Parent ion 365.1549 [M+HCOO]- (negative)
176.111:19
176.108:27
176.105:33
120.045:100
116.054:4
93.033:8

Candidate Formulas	C17H24N2O2S (+2.6 ppm), C13H24N2O7 (-5.2 ppm), C12H24F4N2OS (+6.7 ppm), C14H20N6O3 (-9.3 ppm); 35 CHNOPSFCl formulas within 10 ppm
Formula	C17H24N2O2S
Smiles	CC1(C)CC(NC(=O)NC2CCSCC2)c2ccccc2O1
Instrument	Bruker timsTOF Pro 2
Collision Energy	40 eV
Ccs	194.4
